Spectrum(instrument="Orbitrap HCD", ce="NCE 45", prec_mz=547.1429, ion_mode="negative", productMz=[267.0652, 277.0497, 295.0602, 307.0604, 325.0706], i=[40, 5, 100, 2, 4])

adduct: [M-H]-
formula: C26H28O13
smiles: O=c1c(-c2ccc(O)cc2)coc2c(C3OC(COC4OCC(O)C(O)C4O)C(O)C(O)C3O)c(O)ccc12
name: Puerarin 6''-O-xyloside
main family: Fabaceae
